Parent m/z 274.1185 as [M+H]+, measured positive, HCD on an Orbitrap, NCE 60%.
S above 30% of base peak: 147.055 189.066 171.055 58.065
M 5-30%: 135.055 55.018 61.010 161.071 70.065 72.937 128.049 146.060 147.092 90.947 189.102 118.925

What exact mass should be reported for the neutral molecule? 273.1113
m/z 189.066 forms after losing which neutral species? C4H7NO
Molecular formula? C14H15N3O3
Total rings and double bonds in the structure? 9
What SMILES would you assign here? CC1C(=O)N(c2ccc3c(c2)NC(=O)CC3)C(=O)N1C
